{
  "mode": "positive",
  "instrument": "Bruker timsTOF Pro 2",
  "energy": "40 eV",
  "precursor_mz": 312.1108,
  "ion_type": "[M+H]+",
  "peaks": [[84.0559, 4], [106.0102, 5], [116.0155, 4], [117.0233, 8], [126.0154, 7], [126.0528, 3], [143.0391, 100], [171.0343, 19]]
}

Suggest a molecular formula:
C10H16F3N5OS
Structural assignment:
CC(Sc1nnc(N)n1C(C)C)C(=O)NCC(F)(F)F
